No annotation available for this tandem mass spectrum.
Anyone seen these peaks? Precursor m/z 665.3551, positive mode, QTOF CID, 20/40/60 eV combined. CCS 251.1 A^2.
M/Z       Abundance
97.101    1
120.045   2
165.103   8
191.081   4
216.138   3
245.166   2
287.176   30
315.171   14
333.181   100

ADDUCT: [2M+H]+
FORMULA: C18H24N2O4
SMILES: CCNC(=O)c1ccc(NC(=O)CC2(C(=O)O)CCCCC2)cc1
